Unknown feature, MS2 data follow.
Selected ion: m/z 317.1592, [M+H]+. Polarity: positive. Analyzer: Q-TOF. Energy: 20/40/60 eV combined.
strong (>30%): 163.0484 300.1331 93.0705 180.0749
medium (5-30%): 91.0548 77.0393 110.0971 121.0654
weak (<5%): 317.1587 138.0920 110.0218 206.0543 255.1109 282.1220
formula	C14H19F3N4O
groups	amide; primary amine; pyrazole; trifluoromethyl
smiles	Cn1nc(CNC(=O)C2CC3CC(N)C3C2)cc1C(F)(F)F
